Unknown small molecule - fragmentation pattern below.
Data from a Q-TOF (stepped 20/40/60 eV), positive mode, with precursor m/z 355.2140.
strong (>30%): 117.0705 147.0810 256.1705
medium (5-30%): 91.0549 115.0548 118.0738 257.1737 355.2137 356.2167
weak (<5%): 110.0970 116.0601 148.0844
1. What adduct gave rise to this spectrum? [M+H]+
2. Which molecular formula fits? C20H26N4O2
3. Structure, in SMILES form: c1c(CN2CCC(C3CC3)C2c2n[nH]c(=O)n2C)ccc2c1COCC2
